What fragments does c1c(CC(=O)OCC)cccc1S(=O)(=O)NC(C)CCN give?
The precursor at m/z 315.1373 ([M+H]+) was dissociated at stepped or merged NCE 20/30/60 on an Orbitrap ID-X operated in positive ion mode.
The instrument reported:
55.0540 12 C4H7+
72.0804 51 C4H10N+
79.0539 59 C6H7+
85.0756 12 C4H9N2+
89.0382 21 C7H5+
107.0488 39 C7H7O+
135.0436 73 C8H7O2+
180.9954 8 C8H5O3S+
191.0814 18
196.0424 9 C9H10NO2S+
242.0484 9 C10H12NO4S+
256.0635 16 C11H14NO4S+
270.0798 61 C12H16NO4S+
298.1108 26 C14H20NO4S+
315.1373 100 C14H23N2O4S+
